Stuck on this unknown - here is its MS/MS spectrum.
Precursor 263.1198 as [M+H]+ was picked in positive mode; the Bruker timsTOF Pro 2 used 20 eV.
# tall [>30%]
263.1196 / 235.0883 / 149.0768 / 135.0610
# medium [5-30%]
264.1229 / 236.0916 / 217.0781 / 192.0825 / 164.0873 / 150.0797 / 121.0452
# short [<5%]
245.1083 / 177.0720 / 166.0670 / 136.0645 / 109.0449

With [M+H]+ as the ion type, we get M = 263.1198 - 1.0073 = 262.1125.
formula_candidates=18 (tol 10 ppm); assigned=C14H15FN2O2; error=+2.9 ppm; rdbe=8
Interpretation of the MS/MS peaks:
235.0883 C12H12FN2O2+, loss of ethylene (C2H4)
217.0781 C12H10FN2O+, loss of C2H6O
149.0768 C10H10F+, loss of C4H6N2O2
135.0610 C9H8F+, loss of C5H8N2O2
121.0452 C8H6F+, loss of C6H10N2O2
Substructures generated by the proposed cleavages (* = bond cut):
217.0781 *c1noc(C2(c3cccc(F)c3)CCC2)n1
149.0768 *C1(c2cccc(F)c2)CCC1
Solution: 2-{5-[1-(3-fluorophenyl)cyclobutyl]-1,2,4-oxadiazol-3-yl}ethan-1-ol (C14H15FN2O2), SMILES OCCc1noc(C2(c3cccc(F)c3)CCC2)n1.
Other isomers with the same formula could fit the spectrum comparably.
